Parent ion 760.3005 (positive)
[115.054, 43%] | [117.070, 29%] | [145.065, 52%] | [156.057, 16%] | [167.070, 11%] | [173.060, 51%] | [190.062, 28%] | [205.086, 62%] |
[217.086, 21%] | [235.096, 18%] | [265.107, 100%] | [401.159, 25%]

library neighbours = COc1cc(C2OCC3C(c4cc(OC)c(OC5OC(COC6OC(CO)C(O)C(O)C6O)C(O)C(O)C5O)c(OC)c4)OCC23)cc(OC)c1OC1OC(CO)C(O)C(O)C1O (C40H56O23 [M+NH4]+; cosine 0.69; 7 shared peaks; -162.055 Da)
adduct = [M+NH4]+
formula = C34H46O18
fragments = 265.107 C14H17O5+; 205.086 C12H13O3+; 173.060 C11H9O2+; 145.065 C10H9O+; 115.054 C9H7+
class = Lignan glycosides
smiles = COc1cc(C2OCC3C(c4cc(OC)c(OC5OC(CO)C(O)C(O)C5O)c(OC)c4)OCC23)cc(OC)c1OC1OC(CO)C(O)C(O)C1O
name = Liriodendrin
reported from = Eleutherococcus senticosus, Viscum album, Kalopanax septemlobus, among others
instrument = Orbitrap ID-X, MSn scans merged into one pseudo-MS2
collision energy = stepped or merged NCE 15/20/40/60
